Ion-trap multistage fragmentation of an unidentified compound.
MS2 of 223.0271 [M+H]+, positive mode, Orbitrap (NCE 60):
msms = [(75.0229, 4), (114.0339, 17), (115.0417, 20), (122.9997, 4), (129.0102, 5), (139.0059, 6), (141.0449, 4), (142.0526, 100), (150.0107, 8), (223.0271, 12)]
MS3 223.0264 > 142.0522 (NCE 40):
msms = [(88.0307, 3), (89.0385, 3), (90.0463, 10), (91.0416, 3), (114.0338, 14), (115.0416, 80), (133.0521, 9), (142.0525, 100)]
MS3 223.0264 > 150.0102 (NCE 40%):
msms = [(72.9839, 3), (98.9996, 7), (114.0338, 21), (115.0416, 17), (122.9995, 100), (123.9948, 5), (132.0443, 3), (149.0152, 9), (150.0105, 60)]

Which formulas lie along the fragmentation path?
C10H8ClN2O2+ -(CH2ClO2)-> C9H6N2+
Provide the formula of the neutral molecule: C10H7ClN2O2
Structural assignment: O=C(O)c1ccn(-c2ccccc2Cl)n1
